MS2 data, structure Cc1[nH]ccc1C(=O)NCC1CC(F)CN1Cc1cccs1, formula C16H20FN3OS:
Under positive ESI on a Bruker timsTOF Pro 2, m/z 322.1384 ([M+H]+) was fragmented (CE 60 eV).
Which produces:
# Intense
108.045 / 97.011
# Moderate
120.045
# Faint
102.072 / 80.050
CCS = 172.0
